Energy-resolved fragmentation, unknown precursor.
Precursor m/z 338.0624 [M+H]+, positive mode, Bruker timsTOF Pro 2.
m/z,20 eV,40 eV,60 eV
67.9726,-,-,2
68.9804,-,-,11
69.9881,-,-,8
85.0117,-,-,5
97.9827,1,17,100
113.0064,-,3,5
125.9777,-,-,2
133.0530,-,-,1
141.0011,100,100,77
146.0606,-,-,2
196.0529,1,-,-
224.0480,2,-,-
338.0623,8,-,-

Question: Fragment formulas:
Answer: 141.0011 C6H5O2S+, 68.9804 C3HS+
Question: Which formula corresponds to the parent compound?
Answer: C16H16ClNO3S
Question: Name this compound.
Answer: 5-chloro-8-methoxy-1-(4-methoxythiophene-2-carbonyl)-1,2,3,4-tetrahydroquinoline
Question: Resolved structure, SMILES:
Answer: COc1csc(C(=O)N2CCCc3c(Cl)ccc(OC)c32)c1
